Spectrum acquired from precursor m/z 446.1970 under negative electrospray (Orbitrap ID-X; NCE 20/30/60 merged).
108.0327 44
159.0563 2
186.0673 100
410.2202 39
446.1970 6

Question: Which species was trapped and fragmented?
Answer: [M+Cl]-
Question: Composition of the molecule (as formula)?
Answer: C22H29N5O3
Question: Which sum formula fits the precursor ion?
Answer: C22H29ClN5O3-
Question: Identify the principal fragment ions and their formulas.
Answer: 410.2202 C22H28N5O3-; 186.0673 C10H8N3O-
Question: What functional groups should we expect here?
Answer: amide, urea, pyridine, piperidine
Question: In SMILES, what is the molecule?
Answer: CCC(CC)C(=O)N1CCC(NC(=O)Nc2ccc(Oc3cccnc3)nc2)CC1
